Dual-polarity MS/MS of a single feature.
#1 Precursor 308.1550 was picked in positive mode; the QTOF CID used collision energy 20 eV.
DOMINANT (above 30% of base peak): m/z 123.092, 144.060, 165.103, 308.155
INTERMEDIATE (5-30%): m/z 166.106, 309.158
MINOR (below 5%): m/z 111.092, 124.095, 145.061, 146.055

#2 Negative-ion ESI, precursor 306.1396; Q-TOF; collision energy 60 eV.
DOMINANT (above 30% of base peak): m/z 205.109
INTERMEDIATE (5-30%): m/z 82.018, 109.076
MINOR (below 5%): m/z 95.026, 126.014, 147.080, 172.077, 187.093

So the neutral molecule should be 307.1477 from 308.1550 as [M+H]+; 307.1469 from 306.1396 as [M-H]-.
Q: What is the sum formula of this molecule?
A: C14H21N5OS
Q: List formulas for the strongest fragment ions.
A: from the [M-H]- precursor, 109.076 C6H9N2-
Q: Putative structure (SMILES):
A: Cc1nn(C)c(C)c1CCC(=O)Nc1nnc(C(C)C)s1
